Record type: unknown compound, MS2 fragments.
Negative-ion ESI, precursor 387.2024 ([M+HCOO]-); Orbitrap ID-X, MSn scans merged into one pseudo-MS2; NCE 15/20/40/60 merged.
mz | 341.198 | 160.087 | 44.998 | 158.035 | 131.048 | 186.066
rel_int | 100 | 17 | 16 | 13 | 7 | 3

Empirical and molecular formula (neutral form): C19H26N4O2. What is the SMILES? CCn1ncc2ccc(NC(=O)N3CCCC3C3CCOCC3)cc21.
